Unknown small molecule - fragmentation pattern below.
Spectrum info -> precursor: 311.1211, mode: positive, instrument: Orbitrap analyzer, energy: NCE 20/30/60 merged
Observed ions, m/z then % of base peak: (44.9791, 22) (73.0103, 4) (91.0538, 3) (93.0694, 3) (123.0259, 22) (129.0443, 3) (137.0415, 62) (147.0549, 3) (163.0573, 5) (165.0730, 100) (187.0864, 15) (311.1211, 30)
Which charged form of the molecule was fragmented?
[M+H]+
Candidate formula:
C18H18N2OS
Structural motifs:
thioether; benzene ring; pyrimidine
What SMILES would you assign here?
Cc1ccc(SCCCn2cnc3ccccc3c2=O)cc1
